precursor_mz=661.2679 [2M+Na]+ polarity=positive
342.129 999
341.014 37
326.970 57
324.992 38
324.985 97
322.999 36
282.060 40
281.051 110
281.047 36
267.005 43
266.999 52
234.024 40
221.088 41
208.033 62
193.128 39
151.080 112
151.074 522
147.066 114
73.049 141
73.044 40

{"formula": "C15H20F3NO3", "fragments": "151.074 C9H11O2+", "groups": "amide, methoxy, benzene ring, trifluoromethyl", "smiles": "COc1cc(C(C)NC(=O)CC(F)(F)F)ccc1OC(C)C", "instrument": "Bruker timsTOF Pro 2", "collision_energy": "60 eV", "ccs": "238.2"}
